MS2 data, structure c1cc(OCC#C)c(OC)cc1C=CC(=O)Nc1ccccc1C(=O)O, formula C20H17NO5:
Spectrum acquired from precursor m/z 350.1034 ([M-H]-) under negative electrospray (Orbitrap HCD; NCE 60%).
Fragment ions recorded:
+++ (over 30%): 251.058 223.063 | ++ (5 to 30%): 252.066 238.086 236.071 208.076 133.029 | + (up to 5%): 224.071 196.076 118.029 92.050 91.042
